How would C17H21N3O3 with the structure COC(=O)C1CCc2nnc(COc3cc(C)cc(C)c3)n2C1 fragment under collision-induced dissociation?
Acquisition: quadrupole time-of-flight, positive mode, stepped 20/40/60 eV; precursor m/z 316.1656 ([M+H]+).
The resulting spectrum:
316.167:100 136.087:91 195.101:43 194.093:18 134.072:10 135.079:4
Ion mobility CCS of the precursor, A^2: 179.0
